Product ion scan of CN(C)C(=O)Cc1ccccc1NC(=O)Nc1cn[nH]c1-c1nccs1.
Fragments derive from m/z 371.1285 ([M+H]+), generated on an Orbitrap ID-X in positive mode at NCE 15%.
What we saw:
strong (>30%): 179.1180 [C10H15N2O+]
medium (5-30%): 46.0649 [C2H8N+] 167.0386 [C6H7N4S+] 193.0179 [C7H5N4OS+] 205.0974 [C11H13N2O2+] 246.0699
weak (<5%): 261.0987
